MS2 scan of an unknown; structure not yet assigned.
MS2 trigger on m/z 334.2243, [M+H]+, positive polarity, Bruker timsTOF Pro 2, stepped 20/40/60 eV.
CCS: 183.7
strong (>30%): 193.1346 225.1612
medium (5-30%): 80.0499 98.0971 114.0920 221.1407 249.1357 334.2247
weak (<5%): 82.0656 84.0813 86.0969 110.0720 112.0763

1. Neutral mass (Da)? 333.2165
2. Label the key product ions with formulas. 249.1357 C12H17N4O2+; 225.1612 C12H21N2O2+; 221.1407 C11H17N4O+; 193.1346 C11H17N2O+; 114.0920 C6H12NO+; 110.0720 C5H8N3+; 98.0971 C6H12N+; 80.0499 C5H6N+
3. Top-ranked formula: C17H27N5O2
4. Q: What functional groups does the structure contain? amide; methoxy; tertiary amine; piperidine; pyrrolidine
5. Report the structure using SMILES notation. COC1CC(c2nnc3n2CCC3)N(CC(=O)N2CCCCC2)C1
